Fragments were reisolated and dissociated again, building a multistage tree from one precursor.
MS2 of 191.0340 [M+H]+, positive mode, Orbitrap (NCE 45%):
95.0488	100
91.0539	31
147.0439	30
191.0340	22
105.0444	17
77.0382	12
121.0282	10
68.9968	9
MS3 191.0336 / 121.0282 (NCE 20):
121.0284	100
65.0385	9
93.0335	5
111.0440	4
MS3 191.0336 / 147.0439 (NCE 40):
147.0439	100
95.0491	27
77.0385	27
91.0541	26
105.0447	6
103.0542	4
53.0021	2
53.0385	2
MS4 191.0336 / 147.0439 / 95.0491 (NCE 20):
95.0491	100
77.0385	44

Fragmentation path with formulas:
C10H7O4+, minus CO2 gives C9H7O2+, minus C3O gives C6H7O+
Give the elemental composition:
C10H6O4
Which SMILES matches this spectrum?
O=C(O)c1cc(=O)c2ccccc2o1
Chemical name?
chromocarb
